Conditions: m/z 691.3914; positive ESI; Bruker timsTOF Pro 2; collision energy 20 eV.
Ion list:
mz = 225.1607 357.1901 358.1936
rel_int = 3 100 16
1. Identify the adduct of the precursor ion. [2M+Na]+
2. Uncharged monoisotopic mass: 334.2005
3. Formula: C17H26N4O3
4. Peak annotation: 357.1901 C17H26N4NaO3+
5. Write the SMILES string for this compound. O=C(NC1CCCN(Cc2noc(C3CC3)n2)C1)C1(O)CCCC1
6. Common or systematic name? N-{1-[(5-cyclopropyl-1,2,4-oxadiazol-3-yl)methyl]piperidin-3-yl}-1-hydroxycyclopentane-1-carboxamide
